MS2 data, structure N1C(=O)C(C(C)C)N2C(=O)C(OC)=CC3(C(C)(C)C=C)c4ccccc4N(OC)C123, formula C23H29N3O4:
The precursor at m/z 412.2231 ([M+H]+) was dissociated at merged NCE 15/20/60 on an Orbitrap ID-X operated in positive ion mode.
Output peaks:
69.0698 95 C5H9+
83.0491 61 C5H7O+
179.0860 63
181.0890 189 C13H11N+
210.0669 90 C12H8N3O+
214.1232 645 C14H16NO+
238.0616 203 C13H8N3O2+
252.1136 97 C15H14N3O+
256.1334 263 C16H18NO2+
312.1349 181 C17H18N3O3+
313.1426 123
344.1609 112 C18H22N3O4+
350.1869 383 C21H24N3O2+
380.1976 400 C22H26N3O3+
381.2053 999 C22H27N3O3+
412.2236 205 C23H30N3O4+
